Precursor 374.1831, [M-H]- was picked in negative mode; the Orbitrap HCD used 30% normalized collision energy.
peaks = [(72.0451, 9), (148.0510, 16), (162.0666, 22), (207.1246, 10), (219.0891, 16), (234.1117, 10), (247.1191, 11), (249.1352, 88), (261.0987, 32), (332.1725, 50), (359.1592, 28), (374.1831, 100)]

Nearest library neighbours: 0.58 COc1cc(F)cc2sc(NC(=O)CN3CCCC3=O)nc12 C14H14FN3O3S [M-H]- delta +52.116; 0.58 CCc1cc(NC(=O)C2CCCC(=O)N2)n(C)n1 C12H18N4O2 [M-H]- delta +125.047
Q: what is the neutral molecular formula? C18H25N5O4
Structure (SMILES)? COc1ccc(NC(=O)C2CCNC(=O)C2)c(N2CCN(C(C)=O)CC2)n1
